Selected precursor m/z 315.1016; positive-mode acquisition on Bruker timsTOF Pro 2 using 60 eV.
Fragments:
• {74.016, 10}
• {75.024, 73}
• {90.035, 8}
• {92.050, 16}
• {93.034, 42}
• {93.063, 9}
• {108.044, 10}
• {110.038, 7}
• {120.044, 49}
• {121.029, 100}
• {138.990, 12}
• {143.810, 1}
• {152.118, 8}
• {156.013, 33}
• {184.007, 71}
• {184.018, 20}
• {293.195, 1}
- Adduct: [M+H]+
- Identify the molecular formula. C13H18N2O5S
- Structure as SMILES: CCOC(=O)C(C)CNC(=O)c1ccc(S(N)(=O)=O)cc1
- Name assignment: ethyl 2-methyl-3-[(4-sulfamoylphenyl)formamido]propanoate
